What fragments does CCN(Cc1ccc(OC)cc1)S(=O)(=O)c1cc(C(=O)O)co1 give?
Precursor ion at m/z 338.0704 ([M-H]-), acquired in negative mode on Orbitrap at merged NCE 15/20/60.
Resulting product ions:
**MAJOR, > 30 %** 63.9618 [O2S-]	64.9696	228.0689 [C10H14NO3S-]
**MODERATE, 5–30 %** 338.0690 [C15H16NO6S-]
